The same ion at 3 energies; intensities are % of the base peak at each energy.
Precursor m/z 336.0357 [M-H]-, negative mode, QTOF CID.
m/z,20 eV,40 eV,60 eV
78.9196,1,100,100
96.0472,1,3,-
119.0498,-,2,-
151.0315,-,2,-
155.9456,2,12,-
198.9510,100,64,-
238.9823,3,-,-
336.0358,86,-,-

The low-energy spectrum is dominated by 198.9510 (C6H4BrN2O-), the high-energy spectrum by 78.9196 (Br-).
Fragments	198.9510 C6H4BrN2O-, 155.9456 C5H3BrN-, 78.9196 Br-
Formula	C14H16BrN3O2
Smiles	Cc1noc(C)c1C(C)(C)NC(=O)c1cncc(Br)c1
